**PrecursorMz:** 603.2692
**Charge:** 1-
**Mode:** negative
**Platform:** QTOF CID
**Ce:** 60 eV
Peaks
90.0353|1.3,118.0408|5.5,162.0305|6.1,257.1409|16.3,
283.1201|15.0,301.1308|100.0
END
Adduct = [2M-H]-
Neutral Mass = 302.1379
Formula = C15H18N4O3
Fragments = 301.1308 C15H17N4O3-; 283.1201 C15H15N4O2-; 257.1409 C14H17N4O-
Smiles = O=C(O)CCC1CCCCN1C(=O)c1ccc2[nH]nnc2c1
Name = 3-[1-(1H-1,2,3-benzotriazole-5-carbonyl)piperidin-2-yl]propanoic acid
